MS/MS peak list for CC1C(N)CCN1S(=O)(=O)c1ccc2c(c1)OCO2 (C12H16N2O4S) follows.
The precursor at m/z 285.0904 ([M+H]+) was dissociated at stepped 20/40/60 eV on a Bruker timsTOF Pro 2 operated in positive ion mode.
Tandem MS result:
**s > 30 %** 84.0814 / 121.0292 / 184.9910 / 268.0641 / 285.0905
**m 5–30 %** 137.0243 / 214.0176
**w ≤ 5 %** 72.0814 / 82.0656 / 107.0134
